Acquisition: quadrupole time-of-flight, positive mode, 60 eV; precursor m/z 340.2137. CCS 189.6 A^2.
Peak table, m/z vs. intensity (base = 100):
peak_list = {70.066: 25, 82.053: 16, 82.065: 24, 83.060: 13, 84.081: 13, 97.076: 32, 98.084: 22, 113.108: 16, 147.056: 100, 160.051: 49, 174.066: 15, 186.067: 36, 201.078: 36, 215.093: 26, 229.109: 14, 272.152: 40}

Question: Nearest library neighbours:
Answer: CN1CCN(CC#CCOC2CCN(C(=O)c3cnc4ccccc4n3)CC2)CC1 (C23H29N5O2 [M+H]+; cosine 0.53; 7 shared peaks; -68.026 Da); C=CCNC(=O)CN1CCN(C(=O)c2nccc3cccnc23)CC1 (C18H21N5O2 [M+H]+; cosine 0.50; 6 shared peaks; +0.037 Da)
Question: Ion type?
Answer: [M+H-H2O]+
Question: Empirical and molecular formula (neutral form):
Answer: C19H27N5O2
Question: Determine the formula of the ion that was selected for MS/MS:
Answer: C19H26N5O+
Question: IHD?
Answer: 9
Question: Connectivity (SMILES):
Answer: CN1CCN(C(=O)c2ccc3c(c2)[nH]c(=O)n3C2CCCC2)C(CN)C1
Question: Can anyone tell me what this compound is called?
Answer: 5-[2-(aminomethyl)-4-methylpiperazine-1-carbonyl]-1-cyclopentyl-2,3-dihydro-1H-1,3-benzodiazol-2-one
